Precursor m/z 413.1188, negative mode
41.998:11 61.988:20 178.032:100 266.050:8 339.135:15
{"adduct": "[M-H]-", "candidate_formulas": "C22H18N6OS (-0.5 ppm), C19H27O6PS (-1.3 ppm), C17H21F2N4O4P (-1.9 ppm), C20H25Cl2FN2O2 (-3.9 ppm); 110 CHNOPSFCl formulas within 5 ppm", "formula": "C22H18N6OS", "fragments": "266.050 C13H8N5S-; 41.998 CNO-", "smiles": "O=C(CSc1nnc2c3cc(-c4ccccc4)nn3ccn12)NCc1ccccc1", "name": "N-BENZYL-2-[(9-PHENYLPYRAZOLO[1,5-A][1,2,4]TRIAZOLO[3,4-C]PYRAZIN-3-YL)SULFANYL]ACETAMIDE", "instrument": "Orbitrap ID-X", "collision_energy": "NCE 15%"}
